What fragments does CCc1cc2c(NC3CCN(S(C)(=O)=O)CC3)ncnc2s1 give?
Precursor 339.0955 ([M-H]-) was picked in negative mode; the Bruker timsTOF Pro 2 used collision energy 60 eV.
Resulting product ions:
masses <- c(150.0260, 161.0174, 162.0131, 162.0251, 163.0213, 176.0281, 177.0492, 178.0446, 190.0444, 204.0603, 261.1173)
heights <- c(99, 121, 333, 175, 950, 149, 374, 1000, 87, 353, 142)
assignment <- c("C7H6N2S-", NA, "C7H4N3S-", "C8H6N2S-", NA, "C8H6N3S-", "C9H9N2S-", "C8H8N3S-", "C9H8N3S-", "C10H10N3S-", "C13H17N4S-")
